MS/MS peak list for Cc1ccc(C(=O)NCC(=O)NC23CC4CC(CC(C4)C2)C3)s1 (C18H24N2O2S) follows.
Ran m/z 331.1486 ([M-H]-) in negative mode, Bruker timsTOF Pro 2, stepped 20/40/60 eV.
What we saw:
MZ: 331.1493 | abundance: 100; MZ: 233.1299 | abundance: 83; MZ: 205.1348 | abundance: 10; MZ: 97.0120 | abundance: 19
CCS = 188.3
